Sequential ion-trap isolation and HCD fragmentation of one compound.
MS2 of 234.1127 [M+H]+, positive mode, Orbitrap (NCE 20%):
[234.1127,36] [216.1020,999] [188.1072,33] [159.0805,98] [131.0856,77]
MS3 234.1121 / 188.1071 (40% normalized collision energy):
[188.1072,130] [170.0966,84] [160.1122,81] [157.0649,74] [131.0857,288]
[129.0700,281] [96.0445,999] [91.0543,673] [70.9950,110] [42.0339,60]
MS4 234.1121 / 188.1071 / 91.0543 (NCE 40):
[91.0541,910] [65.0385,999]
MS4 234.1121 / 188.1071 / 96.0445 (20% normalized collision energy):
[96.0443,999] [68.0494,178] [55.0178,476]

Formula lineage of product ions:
C13H16NO3+, minus CH2O2 gives C12H14NO+, minus C5H7NO gives C7H7+
C13H16NO3+, minus CH2O2 gives C12H14NO+, minus C7H8 gives C5H6NO+
{"formula": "C13H15NO3", "name": "3-benzyl-1-methyl-2-oxopyrrolidine-3-carboxylic acid", "smiles": "C1(Cc2ccccc2)(C(=O)O)CCN(C)C1=O"}
